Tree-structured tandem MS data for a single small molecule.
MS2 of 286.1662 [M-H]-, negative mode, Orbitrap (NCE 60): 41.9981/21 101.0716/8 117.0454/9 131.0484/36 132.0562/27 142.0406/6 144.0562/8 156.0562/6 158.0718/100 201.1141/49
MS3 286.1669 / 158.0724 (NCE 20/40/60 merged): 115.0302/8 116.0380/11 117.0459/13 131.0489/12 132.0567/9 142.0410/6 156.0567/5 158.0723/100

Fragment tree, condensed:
C15H20N5O-, minus C6H12N2O gives C9H8N3-
- Formula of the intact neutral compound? C15H21N5O
- Connectivity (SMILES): CN(C)CC(=O)N1CCN(c2cccc3[nH]cnc23)CC1
